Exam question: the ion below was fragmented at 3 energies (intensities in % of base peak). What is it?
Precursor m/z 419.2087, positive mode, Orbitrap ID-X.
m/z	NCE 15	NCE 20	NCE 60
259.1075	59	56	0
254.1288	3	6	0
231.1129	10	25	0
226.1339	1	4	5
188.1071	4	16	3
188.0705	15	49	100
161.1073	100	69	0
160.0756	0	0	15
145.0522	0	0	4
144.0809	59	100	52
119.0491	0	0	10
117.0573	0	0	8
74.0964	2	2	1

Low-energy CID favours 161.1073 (C10H13N2+), whereas high-energy CID favours 188.0705 (C11H10NO2+).
ADDUCT	[M+H]+
FORMULA	C24H26N4O3
SMILES	COc1ccc2c(c1)cc(C(=O)NC(C)C(=O)NCCc1c[nH]c3ccccc13)n2C
